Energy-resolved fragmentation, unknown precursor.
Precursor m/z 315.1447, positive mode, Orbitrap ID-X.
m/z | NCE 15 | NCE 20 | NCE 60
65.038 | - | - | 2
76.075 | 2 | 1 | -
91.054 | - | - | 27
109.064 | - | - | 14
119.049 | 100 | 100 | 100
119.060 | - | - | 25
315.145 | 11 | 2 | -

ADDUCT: [M+H]+
FORMULA: C16H18N4O3
SMILES: COCCNC(=O)c1nccnc1NC(=O)c1ccc(C)cc1
NAME: N-(2-METHOXYETHYL)-3-(4-METHYLBENZAMIDO)PYRAZINE-2-CARBOXAMIDE
